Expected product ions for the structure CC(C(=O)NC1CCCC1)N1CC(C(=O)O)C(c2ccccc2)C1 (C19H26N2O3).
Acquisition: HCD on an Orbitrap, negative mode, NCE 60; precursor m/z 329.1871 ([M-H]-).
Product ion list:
<mz>155.1185</mz><i>315</i>, <mz>140.1077</mz><i>33</i>, <mz>138.0920</mz><i>81</i>, <mz>117.0706</mz><i>1000</i>, <mz>115.0550</mz><i>59</i>, <mz>87.0559</mz><i>61</i>,
<mz>82.0657</mz><i>34</i>, <mz>72.0450</mz><i>83</i>
